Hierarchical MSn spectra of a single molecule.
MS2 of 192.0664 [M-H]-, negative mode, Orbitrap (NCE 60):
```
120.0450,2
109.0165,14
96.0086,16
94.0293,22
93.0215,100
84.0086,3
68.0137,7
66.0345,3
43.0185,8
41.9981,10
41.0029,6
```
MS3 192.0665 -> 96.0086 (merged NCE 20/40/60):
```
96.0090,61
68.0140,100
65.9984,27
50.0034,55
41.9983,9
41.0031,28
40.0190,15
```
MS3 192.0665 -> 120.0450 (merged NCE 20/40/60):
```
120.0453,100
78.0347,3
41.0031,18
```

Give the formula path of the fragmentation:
C10H10NO3- -(C3H4O2)-> C7H6NO-
Question: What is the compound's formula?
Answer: C10H11NO3
Question: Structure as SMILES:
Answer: O=C(O)c1ccnc(OC2CCC2)c1
Question: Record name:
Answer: 2-cyclobutoxypyridine-4-carboxylic acid
